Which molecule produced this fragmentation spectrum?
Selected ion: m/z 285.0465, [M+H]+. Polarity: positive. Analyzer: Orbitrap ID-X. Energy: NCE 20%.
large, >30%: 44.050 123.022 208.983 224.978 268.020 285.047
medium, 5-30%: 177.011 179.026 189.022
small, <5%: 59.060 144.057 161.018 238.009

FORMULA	C12H13ClN2O2S
SMILES	NCCNS(=O)(=O)c1cccc2c(Cl)cccc12
